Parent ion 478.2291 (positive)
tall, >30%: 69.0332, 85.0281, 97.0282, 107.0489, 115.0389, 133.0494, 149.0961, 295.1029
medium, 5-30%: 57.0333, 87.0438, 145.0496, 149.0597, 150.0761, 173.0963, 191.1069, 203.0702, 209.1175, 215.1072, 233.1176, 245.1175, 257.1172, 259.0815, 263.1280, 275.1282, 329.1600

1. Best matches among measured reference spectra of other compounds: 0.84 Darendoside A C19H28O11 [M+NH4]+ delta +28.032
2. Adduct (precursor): [M+NH4]+
3. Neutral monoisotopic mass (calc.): 460.1945
4. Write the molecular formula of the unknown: C21H32O11
5. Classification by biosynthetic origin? Shikimates and Phenylpropanoids / Phenylethanoids (C6-C2) / Phenylethanoids
6. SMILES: CC(CCc1ccc(O)cc1)OC1OC(COC2OCC(O)(CO)C2O)C(O)C(O)C1O
7. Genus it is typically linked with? Betula
8. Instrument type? Orbitrap ID-X
9. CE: merged NCE 15/20/60
